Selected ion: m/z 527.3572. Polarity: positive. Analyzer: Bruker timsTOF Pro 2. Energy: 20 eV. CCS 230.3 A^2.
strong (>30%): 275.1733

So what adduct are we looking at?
[2M+Na]+
Which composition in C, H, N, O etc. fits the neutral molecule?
C14H24N2O2
